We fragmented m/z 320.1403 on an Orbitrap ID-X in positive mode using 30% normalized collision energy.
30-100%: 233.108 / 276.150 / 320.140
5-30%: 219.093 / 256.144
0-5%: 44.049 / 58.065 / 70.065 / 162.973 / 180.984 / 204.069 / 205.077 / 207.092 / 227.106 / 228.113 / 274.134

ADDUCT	[M+H]+
FORMULA	C16H18FN3O3
SMILES	CCn1cc(C(=O)O)c(=O)c2cc(F)c(N3CCNCC3)cc21
NAME	norfloxacin
